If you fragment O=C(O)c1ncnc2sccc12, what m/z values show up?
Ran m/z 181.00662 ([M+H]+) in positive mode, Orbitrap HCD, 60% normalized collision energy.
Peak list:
mz: [64.01792,107.99004,135.00102,153.01164]
i: [35,30,100,6]
label: [null,null,"C6H3N2S+","C6H5N2OS+"]
